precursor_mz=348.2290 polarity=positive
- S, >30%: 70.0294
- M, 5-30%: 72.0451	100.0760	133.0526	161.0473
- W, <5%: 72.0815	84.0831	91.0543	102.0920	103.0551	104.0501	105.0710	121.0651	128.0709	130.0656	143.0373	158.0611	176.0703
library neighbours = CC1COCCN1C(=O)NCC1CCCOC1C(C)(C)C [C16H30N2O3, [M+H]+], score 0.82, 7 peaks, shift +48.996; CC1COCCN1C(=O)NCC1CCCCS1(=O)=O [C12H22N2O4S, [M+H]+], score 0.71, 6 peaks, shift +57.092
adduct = [M+H]+
formula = C19H29N3O3
diagnostic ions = 100.0760 = methylene-morpholinium
rdbe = 7
groups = methoxy, tertiary amine, urea, benzene ring, morpholine, pyrrolidine
smiles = COc1ccccc1C(CNC(=O)N1CCOCC1C)N1CCCC1
name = (3R)-N-[2-(2-methoxyphenyl)-2-(pyrrolidin-1-yl)ethyl]-3-methylmorpholine-4-carboxamide
instrument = Bruker timsTOF Pro 2
collision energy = 60 eV
ccs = 186.3
